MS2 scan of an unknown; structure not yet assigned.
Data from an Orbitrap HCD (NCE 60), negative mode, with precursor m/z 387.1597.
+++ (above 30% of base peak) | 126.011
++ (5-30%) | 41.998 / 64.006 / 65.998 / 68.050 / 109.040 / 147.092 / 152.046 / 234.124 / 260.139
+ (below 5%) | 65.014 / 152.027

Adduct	[M-H]-
Neutral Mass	388.1666
Precursor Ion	C20H24ClN4O2-
Fragments	234.124 C12H16N3O2-, 152.046 C6H6N3O2-, 147.092 C9H11N2-, 126.011 C6H5ClN-, 109.040 C5H5N2O-, 68.050 C4H6N-, 64.006 C3N2-, 41.998 CNO-
Diagnostic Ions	41.998 = cyanate
Formula	C20H25ClN4O2
Rdbe	10
Class	Organoheterocyclic compounds > Diazinanes > Piperazines
Groups	aniline nitrogen, benzene ring, piperazine, pyrimidine, aryl chloride
Smiles	O=c1cc(N2CCN(c3cccc(Cl)c3)CC2)[nH]c(=O)n1C1CCCCC1
